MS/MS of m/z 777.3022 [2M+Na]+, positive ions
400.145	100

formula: C19H21F2N3O3
instrument: Bruker timsTOF Pro 2
collision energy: stepped 20/40/60 eV
ccs: 270.2
